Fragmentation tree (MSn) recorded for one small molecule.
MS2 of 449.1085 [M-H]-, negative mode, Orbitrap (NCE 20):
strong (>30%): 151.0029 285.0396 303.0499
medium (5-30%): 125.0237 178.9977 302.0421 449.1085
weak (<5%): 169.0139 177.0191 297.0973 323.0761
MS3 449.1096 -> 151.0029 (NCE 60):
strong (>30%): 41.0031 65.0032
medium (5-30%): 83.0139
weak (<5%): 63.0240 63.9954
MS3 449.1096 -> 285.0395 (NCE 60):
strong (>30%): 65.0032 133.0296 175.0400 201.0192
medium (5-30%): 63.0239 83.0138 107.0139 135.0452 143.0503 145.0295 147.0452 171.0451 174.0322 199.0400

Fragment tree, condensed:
C21H21O11- -(C14H18O7)-> C7H3O4-
C21H21O11- -(C6H12O5)-> C15H9O6-
Q: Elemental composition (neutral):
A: C21H22O11
Q: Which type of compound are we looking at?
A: Flavonoids / Flavonoid glycosides
Q: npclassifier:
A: Shikimates and Phenylpropanoids / Flavonoids
Q: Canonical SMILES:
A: c1(O)cc(O)c2c(c1)OC(c1ccc(O)c(O)c1)C(OC1OC(C)C(O)C(O)C1O)C2=O
